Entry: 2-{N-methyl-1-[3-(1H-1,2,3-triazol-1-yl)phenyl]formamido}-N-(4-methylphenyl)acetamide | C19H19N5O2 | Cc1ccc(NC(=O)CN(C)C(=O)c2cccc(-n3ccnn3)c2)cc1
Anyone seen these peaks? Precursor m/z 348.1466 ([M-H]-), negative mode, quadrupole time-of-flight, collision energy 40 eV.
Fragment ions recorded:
106.066 100 C7H8N-
115.042 27 C8H5N-
116.050 60 C8H6N-
130.066 51 C9H8N-
144.050 15
146.061 15 C9H8NO-
171.056 36 C10H7N2O-
172.064 33
173.072 15 C10H9N2O-
177.103 24 C10H13N2O-
185.072 36 C11H9N2O-
187.088 43 C11H11N2O-
188.059 62
198.043 53
200.070 16
213.068 22
